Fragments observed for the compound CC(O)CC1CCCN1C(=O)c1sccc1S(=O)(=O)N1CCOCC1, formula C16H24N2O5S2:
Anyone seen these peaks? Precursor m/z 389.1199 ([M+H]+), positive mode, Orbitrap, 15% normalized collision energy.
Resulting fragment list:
up to 5%: 329.062 [C13H17N2O4S2+] | 5 to 30%: 260.005 [C9H10NO4S2+]	284.041 [C12H14NO3S2+]	371.109 [C16H23N2O4S2+]	389.120 [C16H25N2O5S2+] | over 30%: 302.052 [C12H16NO4S2+]
